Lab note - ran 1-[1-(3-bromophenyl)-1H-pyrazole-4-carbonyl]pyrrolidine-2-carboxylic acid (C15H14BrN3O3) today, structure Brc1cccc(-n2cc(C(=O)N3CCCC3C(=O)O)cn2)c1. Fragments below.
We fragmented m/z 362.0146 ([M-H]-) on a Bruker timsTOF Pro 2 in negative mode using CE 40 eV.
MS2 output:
78.9187;0.49 | 114.0551;0.06 | 137.0716;0.02 | 160.0222;0.03 | 169.9602;0.02 | 193.9633;0.02 | 220.9712;0.21 | 221.9562;0.07 | 246.9516;0.04 | 267.0147;0.05 | 291.0131;1.00 | 318.0242;0.16
Collision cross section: 178.5
